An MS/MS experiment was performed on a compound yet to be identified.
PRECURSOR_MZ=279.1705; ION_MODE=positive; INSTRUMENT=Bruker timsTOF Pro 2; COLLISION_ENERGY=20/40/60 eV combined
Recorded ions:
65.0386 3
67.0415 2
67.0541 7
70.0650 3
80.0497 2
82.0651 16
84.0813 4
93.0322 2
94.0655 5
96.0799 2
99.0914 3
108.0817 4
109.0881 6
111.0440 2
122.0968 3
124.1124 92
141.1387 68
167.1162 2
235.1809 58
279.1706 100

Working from [M+H]+: M = 279.1705 - 1.0073 = 278.1632 Da.
With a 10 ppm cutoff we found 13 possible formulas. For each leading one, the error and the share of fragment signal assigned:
C15H22N2O3 +0.7 ppm, 96%
C12H23FN2O4 -3.5 ppm, 93%
C9H23N6O2P +4.4 ppm, 99%
Equal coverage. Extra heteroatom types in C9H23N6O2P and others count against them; C15H22N2O3 stands (+0.7 ppm, RDBE 6).
Top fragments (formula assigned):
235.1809 C14H23N2O+, loss of carbon dioxide (CO2)
141.1387 C8H17N2+, loss of C7H6O3
124.1124 C8H14N+, loss of C7H9NO3
109.0881 C7H11N+, loss of C8H12NO3
94.0655 C6H8N+, loss of C9H15NO3
82.0651 C5H8N+, loss of C10H15NO3
67.0541 C5H7+, loss of C10H16N2O3
Fragment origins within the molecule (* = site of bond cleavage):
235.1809 *C1(C(=O)NC2CN(C3CC3)CC2C)CC=CC1
141.1387 *NC1CN(C2CC2)CC1C
124.1124 *C1CN(C2CC2)CC1C
109.0881 *C1CN(C2CC2)CC1*
Top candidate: 1-[(1-cyclopropyl-4-methylpyrrolidin-3-yl)carbamoyl]cyclopent-3-ene-1-carboxylic acid, C15H22N2O3, SMILES C1(NC(=O)C2(C(=O)O)CC=CC2)CN(C2CC2)CC1C
